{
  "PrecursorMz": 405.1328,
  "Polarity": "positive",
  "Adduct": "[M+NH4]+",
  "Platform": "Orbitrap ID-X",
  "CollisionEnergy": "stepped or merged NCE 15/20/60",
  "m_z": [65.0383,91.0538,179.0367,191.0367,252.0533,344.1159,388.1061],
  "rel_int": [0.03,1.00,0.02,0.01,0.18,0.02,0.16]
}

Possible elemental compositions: C12H23ClF4NO4P (+0.1 ppm), C19H18ClN3O4 (+1.0 ppm), C20H13F4N3O (-1.3 ppm), C10H22N5O7PS (+3.1 ppm), C11H21F4NO7S (+3.8 ppm); 73 CHNOPSFCl formulas within 5 ppm
Write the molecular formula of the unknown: C19H18ClN3O4
Which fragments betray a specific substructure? 91.0538 = benzyl/tropylium
Structure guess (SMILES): O=C1Nc2nc(Cl)ccc2C2(CCN(C(=O)OCc3ccccc3)CC2)O1
